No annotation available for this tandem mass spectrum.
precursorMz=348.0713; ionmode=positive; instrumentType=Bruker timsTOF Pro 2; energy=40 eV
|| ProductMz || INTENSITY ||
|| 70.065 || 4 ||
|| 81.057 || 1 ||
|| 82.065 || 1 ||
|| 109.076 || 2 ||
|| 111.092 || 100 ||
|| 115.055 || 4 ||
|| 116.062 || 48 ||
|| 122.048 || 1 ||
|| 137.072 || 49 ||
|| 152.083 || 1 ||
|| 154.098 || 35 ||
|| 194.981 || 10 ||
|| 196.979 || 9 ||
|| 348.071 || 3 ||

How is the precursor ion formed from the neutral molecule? [M+H]+
What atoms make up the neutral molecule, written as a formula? C16H18BrN3O
Which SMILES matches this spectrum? c1cc(Br)c2c(c1)C(NC(=O)c1c(C)nn(C)c1C)CC2
What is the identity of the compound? N-(4-bromo-2,3-dihydro-1H-inden-1-yl)-1,3,5-trimethyl-1H-pyrazole-4-carboxamide
